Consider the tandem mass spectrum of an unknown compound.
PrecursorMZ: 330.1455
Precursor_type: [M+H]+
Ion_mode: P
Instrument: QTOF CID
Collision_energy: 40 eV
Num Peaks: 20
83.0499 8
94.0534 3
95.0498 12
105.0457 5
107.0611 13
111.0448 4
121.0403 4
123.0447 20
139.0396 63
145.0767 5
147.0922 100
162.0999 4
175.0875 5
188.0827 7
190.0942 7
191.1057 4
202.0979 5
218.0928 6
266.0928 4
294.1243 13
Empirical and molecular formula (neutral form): C17H19N3O4. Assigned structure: Cc1cc(CO)oc1C(=O)NC1CCCN(c2cccnc2)C1=O.
